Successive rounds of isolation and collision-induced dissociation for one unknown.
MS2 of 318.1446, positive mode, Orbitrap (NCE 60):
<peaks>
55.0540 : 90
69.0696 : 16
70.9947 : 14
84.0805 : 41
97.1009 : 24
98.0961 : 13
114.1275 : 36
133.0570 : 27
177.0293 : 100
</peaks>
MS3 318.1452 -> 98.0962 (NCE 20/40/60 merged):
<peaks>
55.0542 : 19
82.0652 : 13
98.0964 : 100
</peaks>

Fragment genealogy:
C14H22F2N3OS+ -(C8H10F2N2OS)-> C6H12N+
What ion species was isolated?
[M+H]+
Molecular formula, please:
C14H21F2N3OS
What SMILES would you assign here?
CC1CCCN(C(=O)Cc2csc(NCC(F)F)n2)C1C
